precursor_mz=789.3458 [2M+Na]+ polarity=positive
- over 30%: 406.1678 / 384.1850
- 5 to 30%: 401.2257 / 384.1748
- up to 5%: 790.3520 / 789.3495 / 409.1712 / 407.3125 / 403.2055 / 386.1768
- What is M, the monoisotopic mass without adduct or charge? 383.1766
- Top-ranked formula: C19H29NO5S
- Which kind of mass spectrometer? Bruker timsTOF Pro 2
- Which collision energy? 20 eV
- CCS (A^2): 276.0
